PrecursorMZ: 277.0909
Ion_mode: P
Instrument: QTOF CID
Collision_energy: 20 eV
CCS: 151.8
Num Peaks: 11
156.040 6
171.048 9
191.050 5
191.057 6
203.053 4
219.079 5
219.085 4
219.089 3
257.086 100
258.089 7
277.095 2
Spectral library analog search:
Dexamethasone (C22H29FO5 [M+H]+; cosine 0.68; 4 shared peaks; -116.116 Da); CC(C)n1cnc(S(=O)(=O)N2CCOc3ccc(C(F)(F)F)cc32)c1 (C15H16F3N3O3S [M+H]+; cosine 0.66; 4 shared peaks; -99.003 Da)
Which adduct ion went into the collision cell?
[M+H]+
Neutral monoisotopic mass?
276.0834
What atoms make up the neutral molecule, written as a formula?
C10H11F3N4O2
From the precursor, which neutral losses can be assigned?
FH (hydrogen fluoride) to 257.086
Deduced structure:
CCOCc1nc(-c2cn(C)nc2C(F)(F)F)no1
